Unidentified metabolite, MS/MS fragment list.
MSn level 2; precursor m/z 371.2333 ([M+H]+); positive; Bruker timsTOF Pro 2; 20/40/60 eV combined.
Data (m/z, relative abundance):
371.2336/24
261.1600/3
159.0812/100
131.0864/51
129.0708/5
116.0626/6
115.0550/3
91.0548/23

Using [M+H]+, the arithmetic 371.2333 - 1.0073 gives 370.2260 Da for M.
formula_candidates=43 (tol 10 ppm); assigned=C22H30N2O3; error=+1.0 ppm; rdbe=9
Proposed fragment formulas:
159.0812 C11H11O+, loss of C11H20N2O2
131.0864 C10H11+, loss of C12H20N2O3
129.0708 C10H9+, loss of C12H22N2O3
116.0626 C9H8+, loss of C13H23N2O3
91.0548 C7H7+, loss of C15H24N2O3; benzyl/tropylium
Assign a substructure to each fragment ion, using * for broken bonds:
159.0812 *C(=O)c1cccc2c1CCCC2
131.0864 *c1cccc2c1CCCC2
129.0708 *c1cccc2c1CCCC2
Solution: rac-3-cyclobutyl-N-[(3R,4S)-4-hydroxy-1-(5,6,7,8-tetrahydronaphthalene-1-carbonyl)pyrrolidin-3-yl]propanamide (C22H30N2O3), SMILES O=C(CCC1CCC1)NC1CN(C(=O)c2cccc3c2CCCC3)CC1O.
